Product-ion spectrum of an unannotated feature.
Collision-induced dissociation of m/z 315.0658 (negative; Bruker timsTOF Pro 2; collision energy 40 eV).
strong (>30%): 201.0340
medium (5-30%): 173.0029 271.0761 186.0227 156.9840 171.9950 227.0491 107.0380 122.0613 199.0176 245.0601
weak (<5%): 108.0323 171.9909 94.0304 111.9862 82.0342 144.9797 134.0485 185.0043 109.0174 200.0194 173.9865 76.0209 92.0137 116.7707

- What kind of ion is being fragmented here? [M-H]-
- Which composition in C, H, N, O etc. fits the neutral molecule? C12H16N2O6S
- Assigned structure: CCOc1ccc(S(=O)(=O)N2CCOC(C(=O)O)C2)cn1
